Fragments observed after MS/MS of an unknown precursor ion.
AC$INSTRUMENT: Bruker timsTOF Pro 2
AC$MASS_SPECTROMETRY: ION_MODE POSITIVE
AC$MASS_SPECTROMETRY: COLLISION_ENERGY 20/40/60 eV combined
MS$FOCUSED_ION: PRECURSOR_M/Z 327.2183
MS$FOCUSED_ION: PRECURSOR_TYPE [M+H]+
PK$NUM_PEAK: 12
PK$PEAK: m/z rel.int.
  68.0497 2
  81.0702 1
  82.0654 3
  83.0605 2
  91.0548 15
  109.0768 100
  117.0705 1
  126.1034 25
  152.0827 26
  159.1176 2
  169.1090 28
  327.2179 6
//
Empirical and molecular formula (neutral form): C19H26N4O. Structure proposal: Cn1cc(CCNC(=O)NC2(Cc3ccccc3)CCCC2)cn1. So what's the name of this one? 1-(1-benzylcyclopentyl)-3-[2-(1-methyl-1H-pyrazol-4-yl)ethyl]urea.
